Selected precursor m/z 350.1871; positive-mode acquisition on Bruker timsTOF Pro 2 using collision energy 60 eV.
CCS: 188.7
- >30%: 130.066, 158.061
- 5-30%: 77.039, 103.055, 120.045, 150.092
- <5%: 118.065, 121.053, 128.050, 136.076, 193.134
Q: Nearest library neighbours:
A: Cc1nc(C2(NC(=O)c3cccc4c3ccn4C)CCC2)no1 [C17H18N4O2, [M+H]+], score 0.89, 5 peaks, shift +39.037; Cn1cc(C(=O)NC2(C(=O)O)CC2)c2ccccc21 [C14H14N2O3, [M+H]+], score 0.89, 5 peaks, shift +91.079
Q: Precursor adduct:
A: [M+H]+
Q: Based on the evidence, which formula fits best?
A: C21H23N3O2
Q: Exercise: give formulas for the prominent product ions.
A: 158.061 C10H8NO+; 150.092 C9H12NO+; 130.066 C9H8N+; 120.045 C7H6NO+; 103.055 C8H7+
Q: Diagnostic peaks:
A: 130.066 = indolylmethyl (quinolinium), 77.039 = phenyl
Q: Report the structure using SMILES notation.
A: COc1ccccc1N1CCN(C(=O)c2c(C)[nH]c3ccccc23)CC1
Q: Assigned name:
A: 3-[4-(2-methoxyphenyl)piperazine-1-carbonyl]-2-methyl-1H-indole
